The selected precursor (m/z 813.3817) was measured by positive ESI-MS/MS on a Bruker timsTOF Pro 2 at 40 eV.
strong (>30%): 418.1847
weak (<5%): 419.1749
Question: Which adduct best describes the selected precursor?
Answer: [2M+Na]+
Question: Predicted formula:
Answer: C21H25N5O3
Question: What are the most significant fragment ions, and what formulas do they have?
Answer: 418.1847 C21H25N5NaO3+
